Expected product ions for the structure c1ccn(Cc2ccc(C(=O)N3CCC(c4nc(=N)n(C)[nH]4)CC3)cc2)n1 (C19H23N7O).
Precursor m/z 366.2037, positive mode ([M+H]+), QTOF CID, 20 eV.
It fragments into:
-----
180.1247 | 0.85;
185.0713 | 0.15;
270.1722 | 0.04;
298.1667 | 0.52;
366.2040 | 1.00
-----
Ion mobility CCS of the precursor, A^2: 193.6
